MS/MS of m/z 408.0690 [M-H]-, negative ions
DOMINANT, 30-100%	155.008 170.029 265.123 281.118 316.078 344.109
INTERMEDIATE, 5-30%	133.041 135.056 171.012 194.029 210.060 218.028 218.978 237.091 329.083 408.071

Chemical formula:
C17H19N3O5S2
Can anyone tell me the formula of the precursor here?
C17H18N3O5S2-
Assign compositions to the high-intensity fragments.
316.078 C15H14N3O3S-; 210.060 C10H12NO2S-; 170.029 C7H8NO2S-; 135.056 C7H7N2O-; 133.041 C7H5N2O-
Groups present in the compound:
amide, sulfone, sulfonamide, benzene ring, pyridine, pyrrolidine
Structure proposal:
CS(=O)(=O)c1ccc(S(=O)(=O)NC2CCN(C(=O)c3ccccn3)C2)cc1
Which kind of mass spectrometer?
Bruker timsTOF Pro 2
Collision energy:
40 eV
Collision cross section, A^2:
192.4
